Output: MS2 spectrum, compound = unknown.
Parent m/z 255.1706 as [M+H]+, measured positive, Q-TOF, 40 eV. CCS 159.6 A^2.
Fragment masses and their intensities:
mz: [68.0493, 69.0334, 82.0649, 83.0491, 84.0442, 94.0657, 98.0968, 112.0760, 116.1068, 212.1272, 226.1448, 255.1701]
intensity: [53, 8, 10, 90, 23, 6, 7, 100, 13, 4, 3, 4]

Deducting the [M+H]+ adduct from the precursor gives 255.1706 - 1.0073 = 254.1633 Da.
8 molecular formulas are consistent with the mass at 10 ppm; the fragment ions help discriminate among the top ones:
C13H22N2O3 +1.1 ppm, 100%
C10H23FN2O4 -3.4 ppm, 8%
C7H23N6O2P +5.2 ppm, 9%
C11H19FN6 -8.7 ppm, 67%
Under C13H22N2O3, m/z 212.1272 reads as C11H18NO3+; under C11H19FN6 it has no valid formula.
The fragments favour C13H22N2O3 (+1.1 ppm; RDBE 4).
Explaining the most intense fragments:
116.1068 C6H14NO+, loss of C7H9NO2
112.0760 C6H10NO+, loss of C7H13NO2
84.0442 C4H6NO+, loss of C9H17NO2
83.0491 C5H7O+, loss of C8H16N2O2
68.0493 C4H6N+, loss of C9H17NO3
Pieces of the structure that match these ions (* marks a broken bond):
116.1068 *N1CCOC(C)(C)C1
112.0760 *C12CNCC1CCO2
The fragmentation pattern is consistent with CC1(C)CN(C(=O)C23CNCC2CCO3)CCO1, formula C13H22N2O3.
